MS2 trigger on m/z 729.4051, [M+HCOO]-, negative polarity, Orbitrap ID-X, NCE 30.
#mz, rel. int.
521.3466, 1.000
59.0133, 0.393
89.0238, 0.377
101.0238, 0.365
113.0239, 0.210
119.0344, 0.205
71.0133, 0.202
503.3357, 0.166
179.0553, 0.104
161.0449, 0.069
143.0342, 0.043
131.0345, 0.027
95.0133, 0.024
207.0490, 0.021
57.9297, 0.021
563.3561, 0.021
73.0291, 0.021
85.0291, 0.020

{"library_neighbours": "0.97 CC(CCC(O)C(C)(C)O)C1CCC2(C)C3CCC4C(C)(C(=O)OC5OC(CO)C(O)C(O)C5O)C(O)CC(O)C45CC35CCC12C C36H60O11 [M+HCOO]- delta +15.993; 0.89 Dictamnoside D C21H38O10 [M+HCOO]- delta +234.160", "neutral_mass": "684.4085", "formula": "C36H60O12", "fragments": "521.3466 C30H49O7-, 113.0239 C5H5O3-, 101.0238 C4H5O3-, 89.0238 C3H5O3-, 59.0133 C2H3O2-", "smiles": "CC(CC(O)C(O)C(C)(C)O)C1CCC2(C)C3CCC4C(C)(C(=O)OC5OC(CO)C(O)C(O)C5O)C(O)CC(O)C45CC35CCC12C"}
